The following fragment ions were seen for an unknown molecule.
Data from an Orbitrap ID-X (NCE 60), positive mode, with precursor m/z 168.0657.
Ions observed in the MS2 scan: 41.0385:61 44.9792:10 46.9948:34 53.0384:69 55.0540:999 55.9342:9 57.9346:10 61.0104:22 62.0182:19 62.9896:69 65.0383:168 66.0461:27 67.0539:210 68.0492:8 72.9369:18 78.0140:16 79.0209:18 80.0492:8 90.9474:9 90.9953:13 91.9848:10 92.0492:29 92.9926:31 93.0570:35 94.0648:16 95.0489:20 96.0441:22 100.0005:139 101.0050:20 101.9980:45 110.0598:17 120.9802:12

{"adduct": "[M+H]+", "formula": "C8H9NO3", "smiles": "O=C(O)c1coc(CC2CC2)n1"}
